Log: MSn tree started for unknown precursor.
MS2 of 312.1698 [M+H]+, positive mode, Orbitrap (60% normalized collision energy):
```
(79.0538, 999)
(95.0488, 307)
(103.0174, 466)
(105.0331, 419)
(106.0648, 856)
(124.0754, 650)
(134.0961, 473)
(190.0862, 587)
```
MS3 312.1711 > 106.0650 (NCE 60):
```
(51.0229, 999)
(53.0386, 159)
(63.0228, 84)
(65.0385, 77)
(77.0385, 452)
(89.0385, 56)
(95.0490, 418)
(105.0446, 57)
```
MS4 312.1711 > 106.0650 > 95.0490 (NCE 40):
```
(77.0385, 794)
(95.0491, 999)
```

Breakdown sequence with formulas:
C18H22N3O2+ -(C11H14N2O2)-> C7H8N+
formula: C18H21N3O2
smiles: Cc1cc(C)nc(NC(=O)c2ccc(C(=O)NC(C)C)cc2)c1
